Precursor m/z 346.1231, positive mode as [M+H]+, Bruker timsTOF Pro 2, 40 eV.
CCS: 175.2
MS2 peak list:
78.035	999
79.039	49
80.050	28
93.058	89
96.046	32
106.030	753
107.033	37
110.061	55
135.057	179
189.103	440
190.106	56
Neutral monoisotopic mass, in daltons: 345.1147. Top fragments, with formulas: 189.103 C11H13N2O+; 135.057 C7H7N2O+; 106.030 C6H4NO+; 93.058 C6H7N+; 78.035 C5H4N+. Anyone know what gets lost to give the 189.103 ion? C6H7NO2S. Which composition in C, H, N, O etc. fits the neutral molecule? C17H19N3O3S. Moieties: amide, aniline nitrogen, sulfonamide, benzene ring, pyridine, piperidine. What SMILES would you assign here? c1ccccc1NS(=O)(=O)C1CCCN(C(=O)c2ccccn2)C1.
